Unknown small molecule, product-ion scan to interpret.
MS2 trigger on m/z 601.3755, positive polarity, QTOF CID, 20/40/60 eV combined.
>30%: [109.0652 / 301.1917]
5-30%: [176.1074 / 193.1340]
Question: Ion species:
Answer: [2M+H]+
Question: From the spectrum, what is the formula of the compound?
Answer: C18H24N2O2
Question: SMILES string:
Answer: CCc1ccc(CNCc2cccc(NC(=O)C(C)C)c2)o1
